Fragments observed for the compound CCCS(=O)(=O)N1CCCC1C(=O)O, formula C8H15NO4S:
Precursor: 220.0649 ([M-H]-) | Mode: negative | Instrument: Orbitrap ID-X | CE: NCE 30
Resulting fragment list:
63.9620 129 = O2S- | 107.0168 188 = C3H7O2S- | 114.0555 1000 = C5H8NO2-
